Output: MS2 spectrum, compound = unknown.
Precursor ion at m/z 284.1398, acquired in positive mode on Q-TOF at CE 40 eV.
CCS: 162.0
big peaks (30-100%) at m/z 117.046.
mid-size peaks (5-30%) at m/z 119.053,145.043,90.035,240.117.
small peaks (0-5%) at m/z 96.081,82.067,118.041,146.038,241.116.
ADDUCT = [M+H-H2O]+
NEUTRAL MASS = 301.1426
PRECURSOR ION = C16H18N3O2+
FRAGMENTS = 118.041 C6H4N3+; 117.046 C7H5N2+; 96.081 C6H10N+; 90.035 C6H4N+
FORMULA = C16H19N3O3
RDBE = 9
GROUPS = carboxylic acid, amide, nitrile, pyridine, piperidine
SMILES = C1CCN(C(=O)c2ccc(C#N)c(C)n2)CC1CCC(=O)O
